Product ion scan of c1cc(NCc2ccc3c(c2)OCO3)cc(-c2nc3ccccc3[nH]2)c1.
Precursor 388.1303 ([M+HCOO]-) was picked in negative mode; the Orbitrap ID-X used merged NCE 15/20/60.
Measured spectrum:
big peaks (>30%): 207.078 / 342.122
mid-size peaks (5-30%): 180.068
